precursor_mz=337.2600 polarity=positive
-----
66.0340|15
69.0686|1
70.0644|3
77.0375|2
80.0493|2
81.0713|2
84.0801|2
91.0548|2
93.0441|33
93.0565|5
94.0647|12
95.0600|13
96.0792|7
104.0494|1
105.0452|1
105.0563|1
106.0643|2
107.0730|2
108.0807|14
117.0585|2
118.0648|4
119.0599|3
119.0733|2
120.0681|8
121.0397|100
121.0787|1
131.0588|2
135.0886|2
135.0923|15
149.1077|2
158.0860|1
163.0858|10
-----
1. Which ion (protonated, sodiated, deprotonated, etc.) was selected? [M+H]+
2. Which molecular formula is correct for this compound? C18H32N4O2
3. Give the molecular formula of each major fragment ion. 135.0923 C8H11N2+, 121.0397 C6H5N2O+, 93.0441 C5H5N2+
4. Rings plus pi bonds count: 5
5. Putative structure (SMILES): Cn1cc(C2OCCCC2CNCCN2CCOCC2(C)C)cn1
6. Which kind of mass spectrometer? Bruker timsTOF Pro 2
7. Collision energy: 60 eV
8. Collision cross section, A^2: 185.8
